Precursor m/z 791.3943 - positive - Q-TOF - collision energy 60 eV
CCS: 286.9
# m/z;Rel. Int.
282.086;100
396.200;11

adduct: [2M+H]+
formula: C19H24F3N5O
